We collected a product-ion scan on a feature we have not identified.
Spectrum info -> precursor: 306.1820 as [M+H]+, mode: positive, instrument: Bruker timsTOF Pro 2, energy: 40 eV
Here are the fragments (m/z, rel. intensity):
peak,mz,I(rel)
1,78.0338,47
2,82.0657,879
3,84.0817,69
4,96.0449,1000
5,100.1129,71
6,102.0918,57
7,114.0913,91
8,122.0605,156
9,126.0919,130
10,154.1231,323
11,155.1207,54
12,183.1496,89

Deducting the [M+H]+ adduct from the precursor gives 306.1820 - 1.0073 = 305.1747 Da.
The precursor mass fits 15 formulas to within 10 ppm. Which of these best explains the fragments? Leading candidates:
C9H23N9OS +0.3 ppm, 98%
C16H23N3O3 +2.6 ppm, 98%
C10H24N7O2P +5.9 ppm, 98%
C9H20FN9O2 +7.6 ppm, 98%
C11H21F2N7O -9.3 ppm, 98%
Fragment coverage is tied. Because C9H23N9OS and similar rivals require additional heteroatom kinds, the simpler C16H23N3O3 is chosen (+2.6 ppm; RDBE 7).
Going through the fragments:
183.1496 C10H19N2O+, loss of C6H5NO2
154.1231 C9H16NO+, loss of C7H8N2O2
126.0919 C7H12NO+, loss of C9H12N2O2
122.0605 C7H8NO+, loss of C9H16N2O2
114.0913 C6H12NO+, loss of C10H12N2O2
96.0449 C5H6NO+, loss of C11H18N2O2
82.0657 C5H8N+, loss of C11H16N2O3
Fragment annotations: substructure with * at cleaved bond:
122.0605 *C(C)Oc1cccnc1
114.0913 *C(C)OC1(*)CCNC1
96.0449 *Oc1cccnc1
82.0657 *CC1(*)CCNC1
The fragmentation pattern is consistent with CC1CN(C(=O)C(C)Oc2cccnc2)CC2(CCNC2)O1, formula C16H23N3O3.
